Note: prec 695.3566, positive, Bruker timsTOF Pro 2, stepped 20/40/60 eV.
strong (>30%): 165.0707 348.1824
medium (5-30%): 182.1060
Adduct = [2M+H]+
Formula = C20H21N5O
Precursor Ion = C40H43N10O2+
Fragments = 348.1824 C20H22N5O+; 165.0707 C13H9+
Smiles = c12ccccc1C(N1CCN(Cc3nc(=O)[nH][nH]3)CC1)c1ccccc1-2
Name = 5-{[4-(9H-fluoren-9-yl)piperazin-1-yl]methyl}-2,3-dihydro-1H-1,2,4-triazol-3-one
